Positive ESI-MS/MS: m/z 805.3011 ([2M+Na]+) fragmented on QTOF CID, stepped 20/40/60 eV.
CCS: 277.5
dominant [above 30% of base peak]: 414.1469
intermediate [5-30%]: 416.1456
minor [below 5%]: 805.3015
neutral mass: 391.1566
formula: C19H25N3O4S
rdbe: 9
